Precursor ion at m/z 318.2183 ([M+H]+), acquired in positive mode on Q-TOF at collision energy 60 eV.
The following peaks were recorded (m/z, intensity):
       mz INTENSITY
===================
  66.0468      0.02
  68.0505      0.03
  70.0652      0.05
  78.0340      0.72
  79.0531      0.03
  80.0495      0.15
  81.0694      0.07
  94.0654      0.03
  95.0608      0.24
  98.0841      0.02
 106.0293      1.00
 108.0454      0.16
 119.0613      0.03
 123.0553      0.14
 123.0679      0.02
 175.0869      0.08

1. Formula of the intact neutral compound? C18H27N3O2
2. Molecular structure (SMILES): COC1(CN2CCCN(C(=O)c3ccncc3)CC2)CCCC1
